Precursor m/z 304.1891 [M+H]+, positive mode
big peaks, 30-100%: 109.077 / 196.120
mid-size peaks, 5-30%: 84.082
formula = C14H21N7O
fragments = 196.120 C8H14N5O+; 109.077 C6H9N2+; 84.082 C5H10N+
rdbe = 8
name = 1-{1-[(3,5-dimethyl-1H-pyrazol-4-yl)methyl]piperidin-3-yl}-1H-1,2,4-triazole-3-carboxamide
smiles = Cc1n[nH]c(C)c1CN1CCCC(n2cnc(C(N)=O)n2)C1
instrument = Bruker timsTOF Pro 2
collision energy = 20 eV
ccs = 171.2
